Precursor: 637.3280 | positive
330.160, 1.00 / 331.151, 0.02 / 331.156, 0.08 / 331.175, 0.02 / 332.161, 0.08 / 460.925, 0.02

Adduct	[2M+Na]+
Neutral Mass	307.1696
Formula	C16H22FN3O2
Precursor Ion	C32H44F2N6NaO4+
Instrument	Bruker timsTOF Pro 2
Collision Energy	40 eV
Ccs	251.6
